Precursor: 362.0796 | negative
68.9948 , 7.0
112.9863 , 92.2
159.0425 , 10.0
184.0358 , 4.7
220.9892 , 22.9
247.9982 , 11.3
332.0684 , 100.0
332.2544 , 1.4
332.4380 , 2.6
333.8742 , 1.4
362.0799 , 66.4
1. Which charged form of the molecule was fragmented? [M-H]-
2. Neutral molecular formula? C14H16F3N3O3S
3. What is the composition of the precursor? C14H15F3N3O3S-
4. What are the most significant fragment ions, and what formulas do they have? 332.0684 C13H13F3N3O2S-; 220.9892 C8H4F3O2S-; 159.0425 C8H6F3-; 68.9948 CF3-
5. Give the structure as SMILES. FC(F)(F)c1ccccc1CS(=O)(=O)c1nnc(CO)n1CCC
6. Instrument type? Bruker timsTOF Pro 2
7. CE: 20 eV
8. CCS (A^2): 177.5
